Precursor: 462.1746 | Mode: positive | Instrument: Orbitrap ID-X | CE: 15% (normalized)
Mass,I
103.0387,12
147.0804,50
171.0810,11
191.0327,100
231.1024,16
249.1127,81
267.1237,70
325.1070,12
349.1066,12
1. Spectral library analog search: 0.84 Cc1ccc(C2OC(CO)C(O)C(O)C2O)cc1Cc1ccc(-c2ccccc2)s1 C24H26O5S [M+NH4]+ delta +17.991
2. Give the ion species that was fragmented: [M+NH4]+
3. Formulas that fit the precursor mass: C24H25FO5S (+0.2 ppm), C19H26ClFN4O3S (+2.2 ppm), C26H27Cl2FO (-3.4 ppm); 131 CHNOPSFCl formulas within 5 ppm
4. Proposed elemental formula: C24H25FO5S
5. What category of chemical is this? Carbohydrates and carbohydrate conjugates
6. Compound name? Canagliflozin
7. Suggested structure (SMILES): Cc1ccc(C2OC(CO)C(O)C(O)C2O)cc1Cc1ccc(-c2ccc(F)cc2)s1
